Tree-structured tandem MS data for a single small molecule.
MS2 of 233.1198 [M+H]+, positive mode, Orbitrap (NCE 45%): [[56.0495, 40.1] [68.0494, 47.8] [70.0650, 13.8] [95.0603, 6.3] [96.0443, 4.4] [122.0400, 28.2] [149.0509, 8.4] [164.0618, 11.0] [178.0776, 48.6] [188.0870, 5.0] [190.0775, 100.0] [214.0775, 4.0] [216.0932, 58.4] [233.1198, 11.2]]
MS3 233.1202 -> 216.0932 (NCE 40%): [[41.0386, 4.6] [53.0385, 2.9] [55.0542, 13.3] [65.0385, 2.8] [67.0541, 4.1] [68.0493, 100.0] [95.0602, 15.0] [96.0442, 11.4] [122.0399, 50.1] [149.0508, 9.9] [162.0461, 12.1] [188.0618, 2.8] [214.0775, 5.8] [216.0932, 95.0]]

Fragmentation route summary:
C12H14FN4+ -(H3N)-> C12H11FN3+
FORMULA: C12H13FN4
SMILES: C1(N)CCc2nnc(-c3ccccc3F)n2C1
